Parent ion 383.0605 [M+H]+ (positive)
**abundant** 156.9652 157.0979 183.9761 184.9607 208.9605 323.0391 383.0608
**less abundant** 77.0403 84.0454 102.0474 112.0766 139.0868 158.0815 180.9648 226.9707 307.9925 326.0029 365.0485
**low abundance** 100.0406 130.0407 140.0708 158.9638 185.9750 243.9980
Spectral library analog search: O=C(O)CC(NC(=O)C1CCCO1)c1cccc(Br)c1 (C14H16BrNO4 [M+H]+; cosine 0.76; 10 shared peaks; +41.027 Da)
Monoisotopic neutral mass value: 382.0528
Determine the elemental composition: C16H19BrN2O4
What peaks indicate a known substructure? 77.0403 = phenyl
Putative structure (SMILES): CCN1CC(C(=O)NC(CC(=O)O)c2cccc(Br)c2)CC1=O
Name: 3-(3-bromophenyl)-3-[(1-ethyl-5-oxopyrrolidin-3-yl)formamido]propanoic acid
Which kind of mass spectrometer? Bruker timsTOF Pro 2
CE: 20/40/60 eV combined
Collision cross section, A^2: 182.5
